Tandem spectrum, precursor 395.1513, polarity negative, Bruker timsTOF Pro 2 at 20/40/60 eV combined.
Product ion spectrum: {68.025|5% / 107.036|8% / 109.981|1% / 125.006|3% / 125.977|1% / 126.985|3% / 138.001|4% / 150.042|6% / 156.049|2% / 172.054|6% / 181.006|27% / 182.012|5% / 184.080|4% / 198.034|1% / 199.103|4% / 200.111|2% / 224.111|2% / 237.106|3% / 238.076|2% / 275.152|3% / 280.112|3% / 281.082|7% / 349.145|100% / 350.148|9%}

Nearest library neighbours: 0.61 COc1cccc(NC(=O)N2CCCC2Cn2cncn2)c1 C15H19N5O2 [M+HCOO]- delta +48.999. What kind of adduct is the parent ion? [M+HCOO]-. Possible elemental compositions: C15H22N6O2S (+1.7 ppm), C15H24F6S (+8.0 ppm), C13H21F3N6S (+8.7 ppm); 69 CHNOPSFCl formulas within 10 ppm. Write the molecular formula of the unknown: C15H22N6O2S. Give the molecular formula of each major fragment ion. 349.145 C15H21N6O2S-; 281.082 C10H13N6O2S-; 181.006 C7H5N2O2S-. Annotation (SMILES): c1ncnn1Cc1nnc(SC(C(=O)NC2CCCC2)C(C)C)o1.
